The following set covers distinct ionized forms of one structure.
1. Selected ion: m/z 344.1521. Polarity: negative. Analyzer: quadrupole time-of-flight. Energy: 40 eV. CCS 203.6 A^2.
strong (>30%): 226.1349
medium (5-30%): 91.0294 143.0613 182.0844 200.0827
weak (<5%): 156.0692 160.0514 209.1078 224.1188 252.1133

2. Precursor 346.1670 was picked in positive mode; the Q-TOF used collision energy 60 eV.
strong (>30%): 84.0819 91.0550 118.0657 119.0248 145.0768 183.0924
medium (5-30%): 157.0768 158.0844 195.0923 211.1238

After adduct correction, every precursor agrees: 345.1594 from 344.1521 as [M-H]-, 345.1597 from 346.1670 as [M+H]+.
FORMULA: C20H19N5O
FRAGMENTS: from the [M-H]- precursor, 226.1349 C14H16N3-; 200.0827 C11H10N3O-; 182.0844 C12H10N2-; 143.0613 C9H7N2-; 91.0294 C5H3N2-
SMILES: N#Cc1cc(C(=O)N2CCCCC2c2nc(-c3ccccc3)c[nH]2)c[nH]1
NAME: 4-[2-(4-phenyl-1H-imidazol-2-yl)piperidine-1-carbonyl]-1H-pyrrole-2-carbonitrile
